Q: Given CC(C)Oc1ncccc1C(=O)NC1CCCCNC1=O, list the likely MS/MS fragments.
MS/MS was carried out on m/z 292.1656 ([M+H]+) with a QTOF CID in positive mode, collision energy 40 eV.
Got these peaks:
84.081:74 "C5H10N+"
94.029:14 "C5H4NO+"
121.040:7 "C6H5N2O+"
122.024:100 "C6H4NO2+"
129.102:16 "C6H13N2O+"
139.050:2 "C6H7N2O2+"
164.071:5 "C9H10NO2+"
CCS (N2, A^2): 167.4
